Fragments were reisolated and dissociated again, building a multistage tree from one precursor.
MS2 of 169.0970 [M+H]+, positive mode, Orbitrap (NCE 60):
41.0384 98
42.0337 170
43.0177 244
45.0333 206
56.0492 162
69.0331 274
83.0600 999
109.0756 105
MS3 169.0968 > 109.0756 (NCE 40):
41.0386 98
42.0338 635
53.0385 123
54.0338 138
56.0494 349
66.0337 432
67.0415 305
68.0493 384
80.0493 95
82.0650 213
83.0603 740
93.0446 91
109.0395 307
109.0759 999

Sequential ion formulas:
C8H13N2O2+ -(C2H4O2)-> C6H9N2+
State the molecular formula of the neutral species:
C8H12N2O2
Canonical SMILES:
Cc1ccn(C(C)CC(=O)O)n1
